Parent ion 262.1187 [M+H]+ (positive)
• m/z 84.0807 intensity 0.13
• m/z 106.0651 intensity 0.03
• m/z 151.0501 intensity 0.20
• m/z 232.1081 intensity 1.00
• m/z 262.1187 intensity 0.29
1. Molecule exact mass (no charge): 261.1113
2. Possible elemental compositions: C13H15N3O3 (+0.3 ppm), C11H17F2N3S (+1.1 ppm), C7H16N7O2P (+4.3 ppm); 8 CHNOPSFCl formulas within 5 ppm
3. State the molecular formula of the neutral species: C13H15N3O3
4. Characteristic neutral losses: CH2O (formaldehyde) to 232.1081
5. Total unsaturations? 8
6. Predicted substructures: methoxy, pyridine
7. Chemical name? 4-[5-(3-ethyloxetan-3-yl)-1,2,4-oxadiazol-3-yl]-3-methoxypyridine
8. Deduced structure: CCC1(c2nc(-c3ccncc3OC)no2)COC1
9. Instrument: Orbitrap ID-X
10. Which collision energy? 30% (normalized)
